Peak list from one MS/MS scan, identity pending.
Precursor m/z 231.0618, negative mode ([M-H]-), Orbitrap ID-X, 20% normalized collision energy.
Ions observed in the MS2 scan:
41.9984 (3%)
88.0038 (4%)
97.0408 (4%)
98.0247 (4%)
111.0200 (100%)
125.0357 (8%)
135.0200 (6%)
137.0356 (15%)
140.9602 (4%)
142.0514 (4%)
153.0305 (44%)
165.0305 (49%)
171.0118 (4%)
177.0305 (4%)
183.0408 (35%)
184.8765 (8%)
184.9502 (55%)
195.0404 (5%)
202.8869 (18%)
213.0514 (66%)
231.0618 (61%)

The [M-H]- assignment implies a neutral mass of 231.0618 + 1.0073 = 232.0691 Da.
Within 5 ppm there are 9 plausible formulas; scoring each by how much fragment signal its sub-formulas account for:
C6H14F2N2O3S -1.0 ppm, 37%
C8H12N2O6 -2.0 ppm, 65%
C9H13FN2O2S +3.9 ppm, 32%
Selected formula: C8H12N2O6 (error -2.0 ppm, RDBE 4).
Consistent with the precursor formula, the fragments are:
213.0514 C8H9N2O5-, loss of water (H2O)
195.0404 C8H7N2O4-, loss of two waters (H4O2)
183.0408 C7H7N2O4-, loss of CH4O2
165.0305 C7H5N2O3-, loss of CH6O3
153.0305 C6H5N2O3-, loss of C2H6O3
137.0356 C6H5N2O2-, loss of C2H6O4
135.0200 C6H3N2O2-, loss of C2H8O4
125.0357 C5H5N2O2-, loss of C3H6O4
111.0200 C4H3N2O2-, loss of C4H8O4
Class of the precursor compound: Carboxylic acids and derivatives / Amino acids, peptides, and analogues
In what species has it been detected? Kitasatospora kifunensis
On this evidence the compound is kifunensine (C8H12N2O6), SMILES O=C1NC2C(O)C(O)C(O)C(CO)N2C1=O.
